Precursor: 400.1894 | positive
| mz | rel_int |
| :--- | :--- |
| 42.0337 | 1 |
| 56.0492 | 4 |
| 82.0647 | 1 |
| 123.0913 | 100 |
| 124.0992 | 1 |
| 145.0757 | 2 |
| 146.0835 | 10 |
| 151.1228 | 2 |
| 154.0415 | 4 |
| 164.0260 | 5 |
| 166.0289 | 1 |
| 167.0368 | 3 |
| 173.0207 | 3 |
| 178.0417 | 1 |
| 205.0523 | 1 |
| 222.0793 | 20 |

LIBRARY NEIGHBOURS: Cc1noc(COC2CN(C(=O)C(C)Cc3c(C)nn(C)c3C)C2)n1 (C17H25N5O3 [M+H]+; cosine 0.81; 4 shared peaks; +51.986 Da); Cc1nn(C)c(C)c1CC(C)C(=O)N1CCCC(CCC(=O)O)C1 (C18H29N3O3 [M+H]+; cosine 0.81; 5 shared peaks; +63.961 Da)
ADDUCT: [M+H]+
FORMULA: C21H26ClN5O
PRECURSOR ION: C21H27ClN5O+
FRAGMENTS: 222.0793 C11H13ClN3+, 146.0835 C9H10N2+, 123.0913 C7H11N2+, 56.0492 C3H6N+
RDBE: 11
GROUPS: amide, benzene ring, pyrazole, aryl chloride
SMILES: Cc1nn(-c2ccc(Cl)cc2)c(NC(=O)C(C)Cc2c(C)nn(C)c2C)c1C
INSTRUMENT: Orbitrap ID-X
COLLISION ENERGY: NCE 60%
